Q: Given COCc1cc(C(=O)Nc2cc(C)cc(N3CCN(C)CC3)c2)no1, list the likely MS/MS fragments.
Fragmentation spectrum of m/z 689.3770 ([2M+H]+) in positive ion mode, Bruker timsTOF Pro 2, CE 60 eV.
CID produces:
70.065 5 "C4H8N+"; 175.085 4 "C10H11N2O+"
201.102 3 "C12H13N2O+"; 205.158 3
226.096 2 "C13H12N3O+"; 228.112 4 "C13H14N3O+"
232.145 28 "C13H18N3O+"; 285.172 7 "C16H21N4O+"
345.192 100 "C18H25N4O3+"
Collision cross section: 273.5
